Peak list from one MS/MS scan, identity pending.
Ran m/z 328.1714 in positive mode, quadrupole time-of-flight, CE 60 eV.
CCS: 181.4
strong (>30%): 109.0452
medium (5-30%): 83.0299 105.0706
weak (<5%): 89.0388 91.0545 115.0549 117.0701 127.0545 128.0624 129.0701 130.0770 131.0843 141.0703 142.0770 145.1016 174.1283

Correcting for [M+H]+, the parent compound comes out at 328.1714 - 1.0073 = 327.1641 Da.
Considering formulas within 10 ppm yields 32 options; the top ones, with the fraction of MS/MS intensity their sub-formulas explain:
C13H22FN7S -0.1 ppm, 100%
C20H22FNO2 +2.0 ppm, 100%
C15H20F3N5 -9.0 ppm, 100%
C18H21F4N +9.5 ppm, 100%
C15H20F3N5 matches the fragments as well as C20H22FNO2; still, the formula is C20H22FNO2 (+2.0 ppm, RDBE 10).
Fragment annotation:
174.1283 C12H16N+, loss of C8H7FO2
129.0701 C10H9+, loss of C10H14FNO2
128.0624 C10H8+, loss of C10H15FNO2
117.0701 C9H9+, loss of C11H14FNO2
109.0452 C7H6F+, loss of C13H17NO2; fluorobenzyl
91.0545 C7H7+, loss of C13H16FNO2; benzyl/tropylium
Taken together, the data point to O=C(Cc1ccccc1F)N1CCC(c2ccccc2CO)CC1 (C20H22FNO2).
